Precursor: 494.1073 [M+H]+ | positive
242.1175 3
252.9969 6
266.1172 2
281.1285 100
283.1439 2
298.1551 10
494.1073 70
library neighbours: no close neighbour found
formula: C25H24BrN3O3
fragments: 298.1551 C17H20N3O2+; 281.1285 C17H17N2O2+; 252.9969 C10H10BrN2O+
groups: amide, methoxy, benzene ring, aryl bromide
smiles: COc1ccc(CC(=O)Nc2ccc(C(C)=NNC(=O)Cc3ccc(Br)cc3)cc2)cc1
instrument: Orbitrap ID-X
collision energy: NCE 20%
